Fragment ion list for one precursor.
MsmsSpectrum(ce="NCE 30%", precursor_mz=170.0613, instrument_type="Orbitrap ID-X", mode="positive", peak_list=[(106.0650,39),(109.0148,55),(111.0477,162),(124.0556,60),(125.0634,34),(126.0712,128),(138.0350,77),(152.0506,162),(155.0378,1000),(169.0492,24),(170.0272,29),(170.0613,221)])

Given [M+H]+, one obtains M = 170.0613 - 1.0073 = 169.0540 Da.
Exactly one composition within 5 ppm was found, C8H8FNO2, at +0.7 ppm and RDBE 5.
With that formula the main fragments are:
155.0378 C7H6FNO2+, loss of a methyl radical (CH3)
152.0506 C8H7FNO+, loss of water (H2O)
138.0350 C7H5FNO+, loss of CH4O
126.0712 C7H9FN+, loss of carbon dioxide (CO2)
125.0634 C7H8FN+, loss of CHO2
124.0556 C7H7FN+, loss of formic acid (or H2O + CO) (CH2O2)
111.0477 C6H6FN+, loss of C2H3O2
106.0650 C7H8N+, loss of CHFO2
Which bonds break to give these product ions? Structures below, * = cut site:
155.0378 *Nc1ccc(C(=O)O)cc1F
152.0506 *C(=O)c1ccc(NC)c(F)c1
138.0350 *Nc1ccc(C(*)=O)cc1F
126.0712 *c1ccc(NC)c(F)c1
Verdict: CNc1ccc(C(=O)O)cc1F (formula C8H8FNO2).
A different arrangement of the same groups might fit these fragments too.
